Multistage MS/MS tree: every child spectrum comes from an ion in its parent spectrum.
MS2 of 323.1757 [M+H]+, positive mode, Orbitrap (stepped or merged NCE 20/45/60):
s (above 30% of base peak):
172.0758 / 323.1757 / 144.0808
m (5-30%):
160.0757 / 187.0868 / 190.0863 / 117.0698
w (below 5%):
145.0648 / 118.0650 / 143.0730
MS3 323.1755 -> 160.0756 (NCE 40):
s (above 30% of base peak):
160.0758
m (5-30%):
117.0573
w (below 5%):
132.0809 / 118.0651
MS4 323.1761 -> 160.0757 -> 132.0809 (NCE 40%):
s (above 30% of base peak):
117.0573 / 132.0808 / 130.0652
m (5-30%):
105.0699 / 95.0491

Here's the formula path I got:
C20H23N2O2+ -(C10H13NO)-> C10H10NO+ -(CO)-> C9H10N+
Formula: C20H22N2O2
Which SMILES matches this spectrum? Cc1ccc2[nH]c(CNCCCOc3ccccc3)cc(=O)c2c1
